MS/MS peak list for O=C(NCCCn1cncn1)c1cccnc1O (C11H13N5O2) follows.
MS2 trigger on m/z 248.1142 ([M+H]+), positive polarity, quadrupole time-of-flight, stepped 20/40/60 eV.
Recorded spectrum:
66.035 3
93.046 9
94.029 19
103.030 5
121.040 25
122.025 100
151.051 24
179.082 97
Ion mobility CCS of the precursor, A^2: 154.8
